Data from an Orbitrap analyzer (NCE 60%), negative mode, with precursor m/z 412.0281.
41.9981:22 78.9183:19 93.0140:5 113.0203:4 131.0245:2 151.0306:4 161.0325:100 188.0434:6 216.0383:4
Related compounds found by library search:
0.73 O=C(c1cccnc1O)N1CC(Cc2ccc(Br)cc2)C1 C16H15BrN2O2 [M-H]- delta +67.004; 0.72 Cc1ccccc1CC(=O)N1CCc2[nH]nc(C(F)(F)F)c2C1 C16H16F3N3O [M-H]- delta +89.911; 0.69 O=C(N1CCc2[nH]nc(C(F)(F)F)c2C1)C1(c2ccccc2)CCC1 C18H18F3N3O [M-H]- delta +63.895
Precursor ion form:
[M-H]-
Which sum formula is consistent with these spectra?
C17H15BrF3N3O
Which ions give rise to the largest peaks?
188.0434 C7H5F3N3-; 161.0325 C6H4F3N2-; 78.9183 Br-; 41.9981 CNO-
What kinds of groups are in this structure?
amide; benzene ring; pyrazole; trifluoromethyl; aryl bromide
Putative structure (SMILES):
O=C(N1CCc2[nH]nc(C(F)(F)F)c2C1)C1(c2ccc(Br)cc2)CC1
